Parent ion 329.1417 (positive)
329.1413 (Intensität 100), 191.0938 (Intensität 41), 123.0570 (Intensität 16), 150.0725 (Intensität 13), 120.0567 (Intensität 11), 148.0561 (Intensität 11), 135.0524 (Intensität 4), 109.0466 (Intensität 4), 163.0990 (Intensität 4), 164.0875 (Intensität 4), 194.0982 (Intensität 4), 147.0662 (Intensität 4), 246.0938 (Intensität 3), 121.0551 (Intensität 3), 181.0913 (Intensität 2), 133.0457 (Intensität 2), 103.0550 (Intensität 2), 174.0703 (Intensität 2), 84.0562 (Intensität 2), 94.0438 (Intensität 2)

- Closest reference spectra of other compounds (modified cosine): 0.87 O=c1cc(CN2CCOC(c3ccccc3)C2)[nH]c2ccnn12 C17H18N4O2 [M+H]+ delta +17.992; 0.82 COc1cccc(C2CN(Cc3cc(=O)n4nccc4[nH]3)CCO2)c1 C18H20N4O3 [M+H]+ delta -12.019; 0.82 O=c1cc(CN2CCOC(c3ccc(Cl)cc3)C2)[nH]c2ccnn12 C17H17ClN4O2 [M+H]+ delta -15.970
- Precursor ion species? [M+H]+
- Neutral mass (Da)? 328.1336
- Candidate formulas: C17H17FN4O2 (+2.6 ppm), C11H19F3N4O4 (-4.3 ppm), C9H21FN6O4S (+4.6 ppm), C14H21FN4O2S (-7.6 ppm); 51 CHNOPSFCl formulas within 10 ppm
- Which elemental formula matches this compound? C17H17FN4O2
- Formula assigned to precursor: C17H18FN4O2+
- Structure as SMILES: n12nccc1[nH]c(CN1CCOC(c3ccccc3F)C1)cc2=O
- MS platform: Bruker timsTOF Pro 2
- CE: 20/40/60 eV combined
- Collision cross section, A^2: 177.5
